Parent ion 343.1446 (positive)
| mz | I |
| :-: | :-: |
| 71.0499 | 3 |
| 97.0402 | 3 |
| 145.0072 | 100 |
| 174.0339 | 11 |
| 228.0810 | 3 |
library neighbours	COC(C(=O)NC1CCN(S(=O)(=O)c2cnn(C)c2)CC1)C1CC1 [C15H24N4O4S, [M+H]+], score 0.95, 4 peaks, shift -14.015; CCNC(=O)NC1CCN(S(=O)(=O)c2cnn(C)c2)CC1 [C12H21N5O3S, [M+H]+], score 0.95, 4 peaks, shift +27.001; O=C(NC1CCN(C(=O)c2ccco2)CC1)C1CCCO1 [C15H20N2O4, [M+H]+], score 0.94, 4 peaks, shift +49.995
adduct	[M+H]+
candidate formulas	C14H22N4O4S (+3.4 ppm), C12H24FN2O6P (+5.0 ppm), C14H23ClN6S (-5.9 ppm), C16H23ClN2O4 (+7.9 ppm), C20H17F3N2 (+8.6 ppm); 65 CHNOPSFCl formulas within 10 ppm
formula	C14H22N4O4S
fragments	228.0810 C9H14N3O2S+; 145.0072 C4H5N2O2S+; 71.0499 C4H7O+
rdbe	6
groups	amide; sulfonamide; piperidine; pyrazole
smiles	Cn1cc(S(=O)(=O)N2CCC(NC(=O)C3CCCO3)CC2)cn1
instrument	Bruker timsTOF Pro 2
collision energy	40 eV
ccs	175.6
